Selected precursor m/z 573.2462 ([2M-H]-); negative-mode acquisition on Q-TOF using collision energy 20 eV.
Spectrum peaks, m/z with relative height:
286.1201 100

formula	C15H17N3O3
fragments	286.1201 C15H16N3O3-
